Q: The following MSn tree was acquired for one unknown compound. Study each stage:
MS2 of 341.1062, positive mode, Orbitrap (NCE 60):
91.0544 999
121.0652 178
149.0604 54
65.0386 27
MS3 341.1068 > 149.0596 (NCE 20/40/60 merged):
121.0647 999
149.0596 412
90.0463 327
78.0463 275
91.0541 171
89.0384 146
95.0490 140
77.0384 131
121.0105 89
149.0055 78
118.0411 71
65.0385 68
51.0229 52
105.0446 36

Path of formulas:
C17H17N4O2S+ -(C8H8N4S)-> C9H9O2+
1. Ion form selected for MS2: [M+H]+
2. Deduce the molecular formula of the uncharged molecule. C17H16N4O2S
3. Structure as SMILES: COC(=O)c1ccc(CSc2nnnn2Cc2ccccc2)cc1
